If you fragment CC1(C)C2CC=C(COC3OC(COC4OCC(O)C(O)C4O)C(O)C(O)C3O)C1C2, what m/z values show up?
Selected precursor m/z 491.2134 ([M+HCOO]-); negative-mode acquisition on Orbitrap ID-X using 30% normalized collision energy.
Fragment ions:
44.9978  20
59.0135  22
71.0135  36
89.0240  63
101.0241  38
113.0245  12
131.0348  40
149.0455  57
161.0453  30
191.0552  16
313.1642  76
445.2062  100
